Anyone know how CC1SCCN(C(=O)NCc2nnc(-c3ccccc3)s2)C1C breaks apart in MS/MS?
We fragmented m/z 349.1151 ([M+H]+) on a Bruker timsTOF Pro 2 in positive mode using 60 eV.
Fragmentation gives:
30-100% | 121.011
5-30% | 123.007 103.054 87.026
0-5% | 175.033 115.057 104.016 76.021
Ion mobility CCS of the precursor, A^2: 186.4
